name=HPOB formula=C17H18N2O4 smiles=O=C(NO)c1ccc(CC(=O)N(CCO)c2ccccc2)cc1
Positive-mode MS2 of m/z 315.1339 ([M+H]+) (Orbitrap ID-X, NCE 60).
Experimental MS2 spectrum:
**tall (30-100%)** 118.0412 120.0806 132.0443
**medium (5-30%)** 90.0461 94.0649 95.0489 103.0540 104.0492 118.0650 138.0913 150.0550
**short (0-5%)** 77.0384 91.0539 93.0570 93.0696 96.0441 105.0445 107.0853 145.0285
